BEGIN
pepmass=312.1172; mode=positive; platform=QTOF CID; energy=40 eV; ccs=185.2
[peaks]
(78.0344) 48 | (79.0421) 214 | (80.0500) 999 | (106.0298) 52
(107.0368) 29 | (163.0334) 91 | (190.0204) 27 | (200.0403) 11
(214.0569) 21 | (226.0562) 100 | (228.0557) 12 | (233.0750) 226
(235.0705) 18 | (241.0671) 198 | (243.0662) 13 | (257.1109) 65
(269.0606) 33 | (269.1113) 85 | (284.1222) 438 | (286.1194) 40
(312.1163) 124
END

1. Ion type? [M+H]+
2. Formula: C17H17N3OS
3. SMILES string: CCCCc1ccc2nc(NC(=O)c3ccncc3)sc2c1
